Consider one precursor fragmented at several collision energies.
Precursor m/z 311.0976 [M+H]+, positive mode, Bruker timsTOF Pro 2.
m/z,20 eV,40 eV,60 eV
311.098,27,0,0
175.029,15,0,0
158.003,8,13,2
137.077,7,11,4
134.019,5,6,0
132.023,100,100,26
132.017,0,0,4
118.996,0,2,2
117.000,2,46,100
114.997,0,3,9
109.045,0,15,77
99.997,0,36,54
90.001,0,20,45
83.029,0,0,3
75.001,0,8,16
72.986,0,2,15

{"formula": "C13H15FN4O2S", "smiles": "COc1nnc(NC(=O)NC(C)(C)c2cccc(F)c2)s1"}
